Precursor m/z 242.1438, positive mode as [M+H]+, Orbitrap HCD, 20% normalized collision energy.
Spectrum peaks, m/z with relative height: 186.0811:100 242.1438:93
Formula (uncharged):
C10H19N5S
Losses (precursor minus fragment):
C4H8 (butene) to 186.0811
What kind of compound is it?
Triazines / 1,3,5-triazines
Resolved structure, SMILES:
CCNc1nc(NC(C)(C)C)nc(SC)n1
Name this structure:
Terbutryn
